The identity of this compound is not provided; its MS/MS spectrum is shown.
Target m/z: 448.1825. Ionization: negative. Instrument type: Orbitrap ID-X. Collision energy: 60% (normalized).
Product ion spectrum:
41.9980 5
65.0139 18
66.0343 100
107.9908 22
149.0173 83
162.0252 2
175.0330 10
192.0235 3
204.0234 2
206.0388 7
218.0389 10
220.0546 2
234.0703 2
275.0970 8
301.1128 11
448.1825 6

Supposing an [M-H]- ion, M works out to 448.1825 + 1.0073 = 449.1898 Da.
Accurate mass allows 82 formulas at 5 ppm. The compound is C24H27N5O2S (+2.7 ppm, 14 rings plus double bonds).
So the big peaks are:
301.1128 C15H17N4OS-, loss of C9H9NO
275.0970 C13H15N4OS-, loss of C11H11NO
218.0389 C10H8N3OS-, loss of C14H18N2O
206.0388 C9H8N3OS-, loss of C15H18N2O
149.0173 C7H5N2S-, loss of C17H21N3O2
66.0343 C4H4N-, loss of C20H22N4O2S
65.0139 C3HN2-, loss of C21H25N3O2S
Rough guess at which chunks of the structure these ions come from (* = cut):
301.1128 *CC(*)N1CCCN(C(=O)c2cc(-c3cccs3)[nH]n2)CC1
275.0970 *N1CCCN(C(=O)c2cc(-c3cccs3)[nH]n2)CC1
149.0173 *c1cc(-c2cccs2)[nH]n1
65.0139 *c1cc(*)[nH]n1
Name: 1-BENZYL-3-{4-[3-(THIOPHEN-2-YL)-1H-PYRAZOLE-5-CARBONYL]-1,4-DIAZEPAN-1-YL}PYRROLIDIN-2-ONE; Formula: C24H27N5O2S; SMILES: O=C(c1cc(-c2cccs2)[nH]n1)N1CCCN(C2CCN(Cc3ccccc3)C2=O)CC1
